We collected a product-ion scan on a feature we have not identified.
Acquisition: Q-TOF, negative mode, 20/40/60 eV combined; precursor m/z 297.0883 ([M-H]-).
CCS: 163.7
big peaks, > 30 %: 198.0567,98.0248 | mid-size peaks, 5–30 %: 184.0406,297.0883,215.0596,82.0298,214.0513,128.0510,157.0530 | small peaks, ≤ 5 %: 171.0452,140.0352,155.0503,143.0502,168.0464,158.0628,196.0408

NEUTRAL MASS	298.0954
FRAGMENTS	214.0513 C12H8NO3-, 198.0567 C12H8NO2-, 184.0406 C11H6NO2-, 171.0452 C11H7O2-, 157.0530 C10H7NO-, 128.0510 C9H6N-, 98.0248 C4H4NO2-, 82.0298 C4H4NO-
FORMULA	C16H14N2O4
RDBE	11
GROUPS	amide; phenol; benzene ring
SMILES	Cc1cc(OCC(=O)Nc2ccc(O)c3ccccc23)no1
